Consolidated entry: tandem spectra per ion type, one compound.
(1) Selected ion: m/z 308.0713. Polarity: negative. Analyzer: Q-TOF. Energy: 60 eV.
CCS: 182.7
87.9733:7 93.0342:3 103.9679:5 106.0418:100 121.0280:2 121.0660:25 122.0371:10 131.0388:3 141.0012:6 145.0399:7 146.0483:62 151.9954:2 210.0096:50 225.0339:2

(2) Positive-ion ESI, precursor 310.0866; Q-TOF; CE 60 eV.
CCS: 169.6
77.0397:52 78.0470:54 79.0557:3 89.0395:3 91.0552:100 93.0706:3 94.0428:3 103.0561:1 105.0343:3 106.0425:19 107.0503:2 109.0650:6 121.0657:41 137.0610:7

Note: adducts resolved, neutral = 309.0786 from 308.0713 as [M-H]-; 309.0793 from 310.0866 as [M+H]+.
1. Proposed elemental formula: C13H15N3O4S
2. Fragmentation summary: from the [M-H]- precursor, 141.0012 C6H5O2S-, 122.0371 C5H4N3O-, 121.0660 C8H9O-, 106.0418 C5H4N3-
3. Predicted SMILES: COc1ccc(S(=O)(=O)Nc2nnc(C3CC3)o2)c(C)c1
